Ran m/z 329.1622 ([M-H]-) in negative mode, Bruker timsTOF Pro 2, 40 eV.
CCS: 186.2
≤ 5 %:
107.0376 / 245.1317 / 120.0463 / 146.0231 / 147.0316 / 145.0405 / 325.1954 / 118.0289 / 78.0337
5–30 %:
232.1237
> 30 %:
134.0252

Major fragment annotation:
245.1317 C14H17N2O2-; 232.1237 C13H16N2O2-; 134.0252 C7H4NO2-
Looking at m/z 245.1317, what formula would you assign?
C14H17N2O2-
Which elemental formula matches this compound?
C17H22N4O3
Substructure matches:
amide; secondary amine; benzene ring; pyrrolidine
Inferred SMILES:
Cc1noc(COc2ccc(NC(=O)CCC3CCNC3)cc2)n1
